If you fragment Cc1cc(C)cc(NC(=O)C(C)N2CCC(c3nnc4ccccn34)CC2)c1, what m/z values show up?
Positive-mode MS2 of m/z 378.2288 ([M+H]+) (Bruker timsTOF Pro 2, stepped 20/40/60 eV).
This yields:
LARGE (over 30%)	229.146 [C13H17N4+], 110.097 [C7H12N+], 378.230 [C22H28N5O+]
MEDIUM (5 to 30%)	186.104 [C11H12N3+], 172.088 [C10H10N3+]
SMALL (up to 5%)	160.088 [C9H10N3+], 108.081 [C7H10N+]
